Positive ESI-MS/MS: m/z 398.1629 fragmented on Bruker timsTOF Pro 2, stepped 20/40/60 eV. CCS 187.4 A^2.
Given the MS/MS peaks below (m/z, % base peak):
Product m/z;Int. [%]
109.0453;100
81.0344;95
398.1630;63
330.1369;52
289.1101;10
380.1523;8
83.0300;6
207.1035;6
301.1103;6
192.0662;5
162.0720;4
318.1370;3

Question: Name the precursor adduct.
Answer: [M+H]+
Question: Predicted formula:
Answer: C20H20FN5O3
Question: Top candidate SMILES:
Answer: Cc1c(NC(=O)C2CC(=O)N(Cc3ccco3)C2)nnn1Cc1ccccc1F
